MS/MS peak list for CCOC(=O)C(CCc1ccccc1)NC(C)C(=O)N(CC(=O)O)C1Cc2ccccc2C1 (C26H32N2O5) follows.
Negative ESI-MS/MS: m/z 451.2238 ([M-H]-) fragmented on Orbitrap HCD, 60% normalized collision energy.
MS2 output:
# FAINT (≤ 5 %)
96.0451 [C5H6NO-] / 99.0565 [C4H7N2O-] / 112.0401 [C5H6NO2-] / 138.0435 [C6H6N2O2-] / 227.1185 [C14H15N2O-]
# MODERATE (5–30 %)
84.0451 [C4H6NO-] / 85.0403 / 105.0705 [C8H9-] / 109.0403 [C5H5N2O-] / 113.0717 [C5H9N2O-] / 115.0549 [C9H7-] / 123.0559 [C6H7N2O-] / 139.0510 [C6H7N2O2-] / 141.0665 [C6H9N2O2-] / 146.0970 [C10H12N-] / 152.0588 [C7H8N2O2-] / 231.1131 [C13H15N2O2-]
# INTENSE (> 30 %)
74.0243 [C2H4NO2-] / 86.0607 [C4H8NO-] / 91.0548 [C7H7-]
